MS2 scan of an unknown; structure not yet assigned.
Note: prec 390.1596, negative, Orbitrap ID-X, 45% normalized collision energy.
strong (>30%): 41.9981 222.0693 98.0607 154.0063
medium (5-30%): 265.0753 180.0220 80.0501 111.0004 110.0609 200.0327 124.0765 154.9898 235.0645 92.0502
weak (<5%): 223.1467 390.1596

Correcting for [M-H]-, the parent compound comes out at 390.1596 + 1.0073 = 391.1669 Da.
Elemental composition C20H26ClN3O3 (+1.6 ppm, RDBE 9), picked from 50 formulas within 5 ppm.
Annotated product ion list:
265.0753 C13H14ClN2O2-, loss of C7H11NO
222.0693 C12H13ClNO-, loss of C8H12N2O2
180.0220 C9H7ClNO-, loss of C11H18N2O2
154.0063 C7H5ClNO-, loss of C13H20N2O2
98.0607 C5H8NO-, loss of C15H17ClN2O2
80.0501 C5H6N-, loss of C15H19ClN2O3
41.9981 CNO-, loss of C19H25ClN2O2; cyanate
Bond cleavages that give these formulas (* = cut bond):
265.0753 *NC(=O)C1CCCN(C(=O)c2ccc(Cl)cc2)C1
222.0693 *C1CCCN(C(=O)c2ccc(Cl)cc2)C1
154.0063 *N(*)C(=O)c1ccc(Cl)cc1
80.0501 *C1CCCN(*)C1
The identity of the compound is CC(C)N1CC(NC(=O)C2CCCN(C(=O)c3ccc(Cl)cc3)C2)CC1=O, formula C20H26ClN3O3.
